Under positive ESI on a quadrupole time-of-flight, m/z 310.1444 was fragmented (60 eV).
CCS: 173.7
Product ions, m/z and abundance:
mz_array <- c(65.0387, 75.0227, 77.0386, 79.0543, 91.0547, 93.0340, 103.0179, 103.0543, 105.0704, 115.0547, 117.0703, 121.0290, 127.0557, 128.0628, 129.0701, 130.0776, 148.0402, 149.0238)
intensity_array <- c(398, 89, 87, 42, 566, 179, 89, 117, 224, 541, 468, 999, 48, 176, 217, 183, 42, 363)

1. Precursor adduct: [M+H]+
2. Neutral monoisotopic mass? 309.1365
3. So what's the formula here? C19H19NO3
4. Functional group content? carboxylic acid; amide; benzene ring
5. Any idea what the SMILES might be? CCC1c2ccccc2CCN1C(=O)c1cccc(C(=O)O)c1
